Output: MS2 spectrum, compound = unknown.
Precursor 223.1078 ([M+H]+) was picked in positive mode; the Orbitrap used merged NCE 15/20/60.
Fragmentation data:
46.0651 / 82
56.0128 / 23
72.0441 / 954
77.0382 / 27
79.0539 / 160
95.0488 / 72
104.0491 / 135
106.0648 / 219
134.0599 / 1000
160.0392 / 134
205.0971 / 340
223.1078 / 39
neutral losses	H2O (water) to 205.0971
formula	C11H14N2O3
smiles	c1(NC(=O)N(C)C)ccc(C)cc1C(=O)O
name	2-[(dimethylcarbamoyl)amino]-5-methylbenzoic acid
